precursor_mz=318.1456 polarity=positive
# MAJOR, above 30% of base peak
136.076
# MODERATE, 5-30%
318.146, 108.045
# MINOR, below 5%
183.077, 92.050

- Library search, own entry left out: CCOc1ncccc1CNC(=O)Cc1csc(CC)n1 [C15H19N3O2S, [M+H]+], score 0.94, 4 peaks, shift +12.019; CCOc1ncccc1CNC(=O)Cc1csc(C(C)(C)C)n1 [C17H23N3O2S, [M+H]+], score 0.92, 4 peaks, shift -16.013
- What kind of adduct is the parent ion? [M+H]+
- What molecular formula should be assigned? C16H19N3O4
- Fragmentation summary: 136.076 C8H10NO+, 108.045 C6H6NO+, 92.050 C6H6N+
- Substructure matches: amide; pyridine
- What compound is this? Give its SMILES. CCOc1ncccc1CNC(=O)c1ncoc1C1CCCO1
- Instrument: Bruker timsTOF Pro 2
- Collision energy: 20 eV
- CCS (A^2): 173.0
